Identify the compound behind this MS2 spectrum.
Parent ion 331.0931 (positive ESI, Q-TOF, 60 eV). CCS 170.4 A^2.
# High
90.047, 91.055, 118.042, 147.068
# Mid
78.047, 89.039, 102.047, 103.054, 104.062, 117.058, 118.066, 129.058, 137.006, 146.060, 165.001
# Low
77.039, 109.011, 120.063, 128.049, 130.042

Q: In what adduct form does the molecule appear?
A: [M+H]+
Q: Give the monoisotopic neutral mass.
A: 330.0850
Q: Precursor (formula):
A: C14H17F2N2O3S+
Q: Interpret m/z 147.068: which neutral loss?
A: C5H8F2NO2S
Q: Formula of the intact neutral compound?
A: C14H16F2N2O3S
Q: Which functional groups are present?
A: lactam, sulfonamide, benzene ring
Q: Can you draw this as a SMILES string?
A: O=C1NCCc2ccc(S(=O)(=O)N(CC(F)F)C3CC3)cc21
